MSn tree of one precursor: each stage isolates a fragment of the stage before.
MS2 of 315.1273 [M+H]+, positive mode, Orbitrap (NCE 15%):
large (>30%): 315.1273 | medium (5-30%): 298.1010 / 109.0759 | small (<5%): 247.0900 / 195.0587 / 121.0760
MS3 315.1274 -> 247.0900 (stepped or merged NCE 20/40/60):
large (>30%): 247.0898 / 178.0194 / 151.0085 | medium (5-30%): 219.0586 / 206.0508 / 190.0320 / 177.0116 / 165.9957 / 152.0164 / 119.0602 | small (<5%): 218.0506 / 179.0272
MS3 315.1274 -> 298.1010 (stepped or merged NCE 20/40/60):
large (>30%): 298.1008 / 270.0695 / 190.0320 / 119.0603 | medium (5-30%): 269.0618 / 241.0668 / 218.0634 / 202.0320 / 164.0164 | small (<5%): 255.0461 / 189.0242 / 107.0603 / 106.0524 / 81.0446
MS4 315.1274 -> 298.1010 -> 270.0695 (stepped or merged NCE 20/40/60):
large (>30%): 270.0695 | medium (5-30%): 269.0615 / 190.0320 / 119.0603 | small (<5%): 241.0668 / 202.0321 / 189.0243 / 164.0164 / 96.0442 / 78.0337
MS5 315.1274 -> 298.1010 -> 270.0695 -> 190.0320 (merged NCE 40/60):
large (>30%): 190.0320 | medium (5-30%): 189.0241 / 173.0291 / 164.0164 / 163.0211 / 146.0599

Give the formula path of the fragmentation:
C16H19N4OS+ -(C3H4N2)-> C13H15N2OS+
C16H19N4OS+ -(H3N)-> C16H16N3OS+ -(C2H4)-> C14H12N3OS+ -(C4H4N2)-> C10H8NOS+
- Write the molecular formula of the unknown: C16H18N4OS
- Suggested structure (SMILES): CCOc1ccc2nc(N3CC(Cn4ccnc4)C3)sc2c1
